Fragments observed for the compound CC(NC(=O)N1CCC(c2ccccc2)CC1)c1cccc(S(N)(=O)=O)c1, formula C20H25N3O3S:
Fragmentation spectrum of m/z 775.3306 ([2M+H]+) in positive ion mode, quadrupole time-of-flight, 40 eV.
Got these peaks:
162.1248:7|162.1293:35 <C11H16N+>|205.1321:4 <C12H17N2O+>|388.1690:100 <C20H26N3O3S+>
